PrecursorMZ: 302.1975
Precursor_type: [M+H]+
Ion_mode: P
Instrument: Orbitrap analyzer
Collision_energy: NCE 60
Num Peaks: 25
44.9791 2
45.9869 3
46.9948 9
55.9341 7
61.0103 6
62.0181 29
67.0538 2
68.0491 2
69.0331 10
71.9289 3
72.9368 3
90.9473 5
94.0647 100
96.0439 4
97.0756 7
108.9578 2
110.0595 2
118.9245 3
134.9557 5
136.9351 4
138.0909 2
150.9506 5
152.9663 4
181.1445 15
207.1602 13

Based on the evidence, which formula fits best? C16H23N5O. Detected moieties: amide. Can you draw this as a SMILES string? CC(C(=O)Nc1n[nH]c(CCC2CCCC2)n1)n1cccc1.
